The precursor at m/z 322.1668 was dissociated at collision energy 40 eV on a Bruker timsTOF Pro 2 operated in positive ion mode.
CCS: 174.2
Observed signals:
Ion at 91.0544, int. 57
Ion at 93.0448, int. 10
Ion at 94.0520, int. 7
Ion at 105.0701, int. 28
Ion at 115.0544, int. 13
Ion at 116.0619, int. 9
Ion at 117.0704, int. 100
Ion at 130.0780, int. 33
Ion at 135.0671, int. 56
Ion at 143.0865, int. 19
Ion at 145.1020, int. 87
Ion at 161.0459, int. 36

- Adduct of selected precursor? [M+H]+
- Calculate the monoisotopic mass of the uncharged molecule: 321.1590
- The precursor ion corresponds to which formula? C18H20N5O+
- Any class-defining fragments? 91.0544 = benzyl/tropylium
- State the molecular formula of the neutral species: C18H19N5O
- Which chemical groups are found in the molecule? urea, benzene ring, pyridine
- Name: 1-[(2-methylcyclopropyl)(phenyl)methyl]-3-{[1,2,4]triazolo[4,3-a]pyridin-3-yl}urea
- Candidate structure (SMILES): CC1CC1C(NC(=O)Nc1nnc2ccccn12)c1ccccc1
